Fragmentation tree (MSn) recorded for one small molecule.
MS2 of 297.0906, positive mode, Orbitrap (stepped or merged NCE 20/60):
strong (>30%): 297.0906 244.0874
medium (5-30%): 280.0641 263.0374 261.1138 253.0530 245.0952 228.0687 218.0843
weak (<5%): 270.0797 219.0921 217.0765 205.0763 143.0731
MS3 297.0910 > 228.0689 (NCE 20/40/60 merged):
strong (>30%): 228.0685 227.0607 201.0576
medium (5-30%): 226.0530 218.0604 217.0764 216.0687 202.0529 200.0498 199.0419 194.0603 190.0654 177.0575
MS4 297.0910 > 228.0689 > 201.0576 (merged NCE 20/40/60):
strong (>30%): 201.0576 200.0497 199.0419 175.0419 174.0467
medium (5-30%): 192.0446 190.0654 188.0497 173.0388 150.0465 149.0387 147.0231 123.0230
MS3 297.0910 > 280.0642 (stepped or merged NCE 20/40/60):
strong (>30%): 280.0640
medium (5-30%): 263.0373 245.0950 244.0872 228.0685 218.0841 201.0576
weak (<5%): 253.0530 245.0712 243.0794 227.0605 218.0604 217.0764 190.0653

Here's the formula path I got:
C16H14ClN4+ -(ClH6N2)-> C16H8N2+ -(CHN)-> C15H7N+
C16H14ClN4+ -(H3N)-> C16H11ClN3+
ADDUCT: [M+H]+
FORMULA: C16H13ClN4
SMILES: Nc1ccc(-c2cnc(N)c(-c3ccc(Cl)cc3)c2)cn1
